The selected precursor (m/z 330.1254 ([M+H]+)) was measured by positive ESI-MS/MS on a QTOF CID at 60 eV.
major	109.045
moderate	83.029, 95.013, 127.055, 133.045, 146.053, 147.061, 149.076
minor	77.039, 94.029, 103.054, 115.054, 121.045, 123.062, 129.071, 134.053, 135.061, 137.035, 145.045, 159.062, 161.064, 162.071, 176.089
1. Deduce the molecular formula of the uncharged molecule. C17H16FN3O3
2. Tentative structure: OC1CC(c2ccc(F)cc2)N(Cc2nnc(-c3ccco3)o2)C1
